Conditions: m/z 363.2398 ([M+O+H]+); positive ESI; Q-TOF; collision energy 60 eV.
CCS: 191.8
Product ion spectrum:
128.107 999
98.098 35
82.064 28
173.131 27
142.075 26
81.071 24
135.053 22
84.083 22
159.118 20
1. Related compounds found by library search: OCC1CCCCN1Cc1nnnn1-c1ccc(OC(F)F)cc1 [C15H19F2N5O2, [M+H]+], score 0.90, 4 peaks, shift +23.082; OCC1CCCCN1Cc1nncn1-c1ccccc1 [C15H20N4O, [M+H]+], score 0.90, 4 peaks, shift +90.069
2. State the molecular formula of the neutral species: C19H30N4O2
3. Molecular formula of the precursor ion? C19H31N4O3+
4. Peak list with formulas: 128.107 C7H14NO+; 98.098 C6H12N+
5. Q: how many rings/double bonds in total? 7
6. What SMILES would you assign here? CC(C)(C(=O)NC1CCN(Cc2cccnc2)CC1)N1CCOCC1
